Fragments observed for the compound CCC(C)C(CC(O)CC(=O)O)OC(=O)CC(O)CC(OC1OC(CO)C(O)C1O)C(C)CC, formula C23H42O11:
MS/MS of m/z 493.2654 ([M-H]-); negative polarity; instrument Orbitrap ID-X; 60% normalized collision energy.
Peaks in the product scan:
strong (>30%): 59.0135 [C2H3O2-] 107.0499 [C7H7O-]
medium (5-30%): 71.0135 [C3H3O2-] 181.0501 [C9H9O4-] 163.0397 [C9H7O3-] 225.0759 [C11H13O5-] 89.0240 [C3H5O3-] 135.0449 [C8H7O2-] 153.0916 [C9H13O2-]
weak (<5%): 121.0292 [C7H5O2-] 171.1025 [C9H15O3-] 85.0292 [C4H5O2-] 106.0420 [C7H6O-]
